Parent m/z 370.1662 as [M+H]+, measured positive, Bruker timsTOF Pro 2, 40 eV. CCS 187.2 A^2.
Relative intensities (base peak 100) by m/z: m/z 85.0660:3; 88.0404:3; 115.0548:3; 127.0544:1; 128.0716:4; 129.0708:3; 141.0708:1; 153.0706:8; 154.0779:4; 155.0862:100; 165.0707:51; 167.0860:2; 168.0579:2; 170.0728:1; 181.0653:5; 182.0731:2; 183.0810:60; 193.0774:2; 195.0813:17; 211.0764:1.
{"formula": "C21H23NO5", "smiles": "O=C(O)CN(C(=O)COc1ccccc1-c1ccccc1)C1CCOCC1"}
